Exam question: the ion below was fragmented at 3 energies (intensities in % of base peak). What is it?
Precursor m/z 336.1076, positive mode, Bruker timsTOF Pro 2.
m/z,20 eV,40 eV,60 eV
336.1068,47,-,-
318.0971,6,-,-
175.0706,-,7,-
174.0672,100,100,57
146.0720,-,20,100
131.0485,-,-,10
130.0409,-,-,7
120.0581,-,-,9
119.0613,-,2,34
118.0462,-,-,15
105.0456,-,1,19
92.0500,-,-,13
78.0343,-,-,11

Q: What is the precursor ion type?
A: [M+H]+
Q: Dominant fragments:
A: 174.0672 C9H8N3O+; 78.0343 C5H4N+
Q: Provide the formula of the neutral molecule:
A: C15H12F3N5O
Q: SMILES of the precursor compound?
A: N(C(=O)c1cnc2c(c1)c(C)nn2C)c1cc(C(F)(F)F)ccn1
